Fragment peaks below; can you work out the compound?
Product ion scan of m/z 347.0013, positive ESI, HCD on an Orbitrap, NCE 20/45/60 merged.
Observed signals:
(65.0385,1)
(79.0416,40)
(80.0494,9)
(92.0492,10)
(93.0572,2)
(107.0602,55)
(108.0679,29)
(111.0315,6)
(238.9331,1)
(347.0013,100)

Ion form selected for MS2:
[M+H]+
Elemental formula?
C13H12Cl2N2O3S
Enter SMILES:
COc1c(S(=O)(=O)NCc2cccnc2)ccc(Cl)c1Cl
Known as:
3,4-dichloro-2-methoxy-N-(pyridin-3-ylmethyl)benzenesulfonamide
